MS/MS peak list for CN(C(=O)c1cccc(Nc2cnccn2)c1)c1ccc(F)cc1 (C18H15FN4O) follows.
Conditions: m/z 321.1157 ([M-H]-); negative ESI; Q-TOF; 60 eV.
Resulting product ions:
168.0564=100 <C10H6N3->,169.0650=71,90.0348=55 <C6H4N->,141.0456=28,195.0667=21,167.0483=15,94.0410=13 <C4H4N3->,114.0355=11
